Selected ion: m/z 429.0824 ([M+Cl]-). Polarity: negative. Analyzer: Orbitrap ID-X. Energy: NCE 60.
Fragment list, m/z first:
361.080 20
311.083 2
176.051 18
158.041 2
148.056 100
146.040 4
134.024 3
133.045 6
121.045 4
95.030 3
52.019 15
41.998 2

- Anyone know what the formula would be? C19H17F3N2O4
- Give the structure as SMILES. COC(=O)N1CCc2ccc(F)cc2C1C(=O)Nc1cccc(OC(F)F)c1
